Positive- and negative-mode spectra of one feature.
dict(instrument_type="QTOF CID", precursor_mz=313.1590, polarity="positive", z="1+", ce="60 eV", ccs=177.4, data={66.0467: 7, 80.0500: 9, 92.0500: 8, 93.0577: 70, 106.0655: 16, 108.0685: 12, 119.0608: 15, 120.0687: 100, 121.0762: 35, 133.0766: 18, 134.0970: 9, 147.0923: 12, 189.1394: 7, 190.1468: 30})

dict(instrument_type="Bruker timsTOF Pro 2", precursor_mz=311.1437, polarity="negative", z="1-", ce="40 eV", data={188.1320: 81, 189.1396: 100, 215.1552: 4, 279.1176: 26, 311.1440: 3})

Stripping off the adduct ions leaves 312.1517 from 313.1590 as [M+H]+, 312.1510 from 311.1437 as [M-H]-.
Formula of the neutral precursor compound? C15H24N2O3S. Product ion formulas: from the [M+H]+ precursor, 190.1468 C12H18N2+, 133.0766 C8H9N2+, 121.0762 C7H9N2+, 120.0687 C7H8N2+, 93.0577 C6H7N+. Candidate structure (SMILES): C1(C)CCN(c2cccc(NS(=O)(=O)CCOC)c2)CC1. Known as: 2-methoxy-N-[3-(4-methylpiperidin-1-yl)phenyl]ethane-1-sulfonamide.
